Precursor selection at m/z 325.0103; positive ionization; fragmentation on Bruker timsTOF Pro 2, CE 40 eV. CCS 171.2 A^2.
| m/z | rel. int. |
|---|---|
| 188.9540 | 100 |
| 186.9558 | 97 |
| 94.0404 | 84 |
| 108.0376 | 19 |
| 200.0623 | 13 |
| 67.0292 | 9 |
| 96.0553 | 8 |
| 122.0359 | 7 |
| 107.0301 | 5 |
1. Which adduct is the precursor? [M+H]+
2. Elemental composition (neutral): C12H10BrFN4O
3. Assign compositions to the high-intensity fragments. 200.0623 C11H7FN3+, 186.9558 C7H5BrF+, 122.0359 C5H4N3O+, 108.0376 C7H5F+, 107.0301 C7H4F+, 96.0553 C4H6N3+, 94.0404 C4H4N3+
4. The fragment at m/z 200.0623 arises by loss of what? CH4BrNO
5. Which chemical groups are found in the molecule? amide, benzene ring, aryl fluoride, aryl bromide
6. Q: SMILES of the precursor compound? n1ccnc(N)c1C(=O)NCc1cc(Br)ccc1F
